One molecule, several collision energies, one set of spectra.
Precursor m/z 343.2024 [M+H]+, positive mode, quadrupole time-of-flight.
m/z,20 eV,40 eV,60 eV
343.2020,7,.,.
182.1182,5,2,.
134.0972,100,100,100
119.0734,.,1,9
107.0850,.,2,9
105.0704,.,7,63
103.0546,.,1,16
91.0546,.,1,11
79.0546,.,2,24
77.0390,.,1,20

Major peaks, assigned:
134.0972 C9H12N+; 105.0704 C8H9+; 103.0546 C8H7+; 91.0546 C7H7+; 77.0390 C6H5+
Which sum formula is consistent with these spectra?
C20H26N2O3
2D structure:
CCOc1ccc(NC(=O)CNc2cc(C)ccc2C)cc1OCC
